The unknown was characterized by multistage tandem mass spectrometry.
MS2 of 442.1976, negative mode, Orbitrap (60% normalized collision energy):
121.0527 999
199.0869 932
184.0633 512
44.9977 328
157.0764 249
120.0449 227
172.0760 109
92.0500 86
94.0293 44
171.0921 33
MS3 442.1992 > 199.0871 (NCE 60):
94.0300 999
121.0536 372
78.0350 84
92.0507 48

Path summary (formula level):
C23H28N3O6- -(C11H17NO5)-> C12H11N2O-
{"adduct": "[M+HCOO]-", "formula": "C22H27N3O4", "smiles": "Cc1cc(Oc2ccncc2)ccc1NC(=O)NCC12CCC(CO)(CC1)OC2"}
